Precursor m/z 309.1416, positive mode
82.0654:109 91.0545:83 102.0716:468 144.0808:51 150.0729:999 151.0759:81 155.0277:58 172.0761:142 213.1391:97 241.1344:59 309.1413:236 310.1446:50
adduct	[M+H]+
candidate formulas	C13H19F3N2O3 (-1.5 ppm), C16H18F2N2O2 (+2.2 ppm), C13H22ClF5 (+4.2 ppm), C11H18F6N2O (+6.5 ppm), C13H22F2N2O2S (-8.7 ppm); 32 CHNOPSFCl formulas within 10 ppm
formula	C16H18F2N2O2
precursor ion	C16H19F2N2O2+
smiles	Cc1ccc(-c2cc(CN3CCC(OC(F)F)C3)on2)cc1
name	5-{[(3S)-3-(difluoromethoxy)pyrrolidin-1-yl]methyl}-3-(4-methylphenyl)-1,2-oxazole
instrument	Bruker timsTOF Pro 2
collision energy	20/40/60 eV combined
ccs	177.9
